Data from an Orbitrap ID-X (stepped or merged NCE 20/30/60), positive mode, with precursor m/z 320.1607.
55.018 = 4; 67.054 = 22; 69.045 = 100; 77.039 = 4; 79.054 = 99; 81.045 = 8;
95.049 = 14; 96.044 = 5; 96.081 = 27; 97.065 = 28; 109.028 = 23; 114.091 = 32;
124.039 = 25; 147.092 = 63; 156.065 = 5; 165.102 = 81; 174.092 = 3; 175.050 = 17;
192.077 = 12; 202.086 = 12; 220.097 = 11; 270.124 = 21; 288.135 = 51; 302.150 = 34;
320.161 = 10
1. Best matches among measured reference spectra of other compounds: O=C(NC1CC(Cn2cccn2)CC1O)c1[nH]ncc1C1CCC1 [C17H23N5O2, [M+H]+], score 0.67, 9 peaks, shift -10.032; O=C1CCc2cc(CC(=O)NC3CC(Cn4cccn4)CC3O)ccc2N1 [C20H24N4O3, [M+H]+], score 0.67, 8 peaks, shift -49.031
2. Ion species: [M+H]+
3. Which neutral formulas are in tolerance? C16H21N3O4 (+0.7 ppm), C11H24F3N3O2S (-2.2 ppm), C19H20F3N (-4.3 ppm); 17 CHNOPSFCl formulas within 5 ppm
4. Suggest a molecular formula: C16H21N3O4
5. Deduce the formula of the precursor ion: C16H22N3O4+
6. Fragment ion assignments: 165.102 C9H13N2O+, 79.054 C6H7+, 69.045 C3H5N2+
7. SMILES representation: COCc1ccoc1C(=O)NC1CC(Cn2cccn2)CC1O
